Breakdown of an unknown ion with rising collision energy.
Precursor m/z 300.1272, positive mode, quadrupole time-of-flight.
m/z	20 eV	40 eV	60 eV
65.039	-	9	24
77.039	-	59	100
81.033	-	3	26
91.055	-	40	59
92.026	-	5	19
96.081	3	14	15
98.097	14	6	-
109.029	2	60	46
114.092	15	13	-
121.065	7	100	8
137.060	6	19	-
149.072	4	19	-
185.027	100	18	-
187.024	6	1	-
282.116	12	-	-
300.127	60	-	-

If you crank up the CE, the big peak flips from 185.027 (C8H9O3S+) to 77.039 (C6H5+).
{"adduct": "[M+H]+", "fragments": "282.116 C14H20NO3S+; 185.027 C8H9O3S+; 121.065 C8H9O+; 114.092 C6H12NO+; 98.097 C6H12N+; 96.081 C6H10N+; 92.026 C6H4O+; 91.055 C7H7+", "formula": "C14H21NO4S", "name": "[(3S,4S)-1-(4-ethoxybenzenesulfonyl)-4-methylpyrrolidin-3-yl]methanol", "smiles": "O=S(=O)(c1ccc(OCC)cc1)N1CC(C)C(CO)C1"}
